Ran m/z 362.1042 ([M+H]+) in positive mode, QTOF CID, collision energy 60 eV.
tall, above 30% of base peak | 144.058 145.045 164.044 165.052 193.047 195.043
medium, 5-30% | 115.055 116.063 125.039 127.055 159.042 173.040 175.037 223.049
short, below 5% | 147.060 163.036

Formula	C16H18F3NO3S
Smiles	FC(F)(F)c1ccccc1C1CC1C(=O)NC1CCS(=O)(=O)CC1
